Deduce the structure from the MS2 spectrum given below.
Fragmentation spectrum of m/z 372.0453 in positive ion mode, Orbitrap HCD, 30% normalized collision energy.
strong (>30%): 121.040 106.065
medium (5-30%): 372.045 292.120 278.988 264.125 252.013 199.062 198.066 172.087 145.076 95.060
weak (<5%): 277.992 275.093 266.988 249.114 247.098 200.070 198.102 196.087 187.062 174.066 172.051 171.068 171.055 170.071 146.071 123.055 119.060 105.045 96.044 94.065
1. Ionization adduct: [M+H]+
2. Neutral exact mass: 371.0382
3. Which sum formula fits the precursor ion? C16H15BrN5O+
4. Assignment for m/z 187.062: C9H7N4O+
5. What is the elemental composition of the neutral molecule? C16H14BrN5O
6. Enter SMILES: O=c1c(Br)c(NCCc2ccccn2)cnn1-c1ccccn1
